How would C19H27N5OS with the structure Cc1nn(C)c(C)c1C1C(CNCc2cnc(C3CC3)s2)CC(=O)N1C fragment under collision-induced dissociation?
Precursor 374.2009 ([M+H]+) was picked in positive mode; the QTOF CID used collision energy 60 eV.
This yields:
Big peaks [over 30%]: 94.0656 105.0583 111.0271 135.0925 138.0381 139.0455 149.1083. Mid-size peaks [5 to 30%]: 123.0146.
